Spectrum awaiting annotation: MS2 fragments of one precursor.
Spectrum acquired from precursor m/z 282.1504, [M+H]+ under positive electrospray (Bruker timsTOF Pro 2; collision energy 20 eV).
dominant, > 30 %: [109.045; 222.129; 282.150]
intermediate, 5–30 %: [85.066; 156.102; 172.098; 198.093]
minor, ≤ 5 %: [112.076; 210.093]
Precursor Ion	C15H21FNO3+
Diagnostic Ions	109.045 = fluorobenzyl
Formula	C15H20FNO3
Smiles	COC(=O)CN(Cc1cccc(F)c1)CC1CCCO1
